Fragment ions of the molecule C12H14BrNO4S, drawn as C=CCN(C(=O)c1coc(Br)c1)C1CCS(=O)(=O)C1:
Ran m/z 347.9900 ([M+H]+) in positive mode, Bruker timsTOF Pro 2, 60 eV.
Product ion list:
116.934:100 144.929:43 172.924:95
